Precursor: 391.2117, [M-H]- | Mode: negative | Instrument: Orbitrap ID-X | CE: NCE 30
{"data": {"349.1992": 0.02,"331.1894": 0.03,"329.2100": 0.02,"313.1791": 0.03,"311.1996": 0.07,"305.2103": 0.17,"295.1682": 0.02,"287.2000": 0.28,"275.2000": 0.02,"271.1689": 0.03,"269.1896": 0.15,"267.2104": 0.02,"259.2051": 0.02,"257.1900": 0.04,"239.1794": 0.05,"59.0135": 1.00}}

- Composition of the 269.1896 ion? C19H25O-
- Assigned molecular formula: C22H32O6
- Ring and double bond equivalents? 7
- SMILES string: CC(=O)OCC(=CC(=O)O)CCC1C(C=O)=CC(O)C2C(C)(C)CCCC12C
- Known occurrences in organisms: Acritopappus confertus
